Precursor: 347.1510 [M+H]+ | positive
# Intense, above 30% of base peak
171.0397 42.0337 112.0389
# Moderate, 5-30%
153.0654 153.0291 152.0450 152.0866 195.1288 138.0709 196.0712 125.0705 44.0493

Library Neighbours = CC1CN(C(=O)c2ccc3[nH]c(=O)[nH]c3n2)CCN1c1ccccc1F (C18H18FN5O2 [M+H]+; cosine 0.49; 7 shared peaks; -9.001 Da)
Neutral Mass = 346.1441
Formula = C17H19FN4O3
Fragments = 196.0712 C8H10N3O3+; 195.1288 C11H16FN2+; 153.0291 C6H5N2O3+; 152.0866 C9H11FN+; 152.0450 C6H6N3O2+; 138.0709 C8H9FN+; 125.0705 C6H9N2O+; 42.0337 C2H4N+
Smiles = CC1CN(c2cccc(F)c2)CCN1C(=O)c1cn(C)c(=O)[nH]c1=O
Instrument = Orbitrap ID-X
Collision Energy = NCE 60
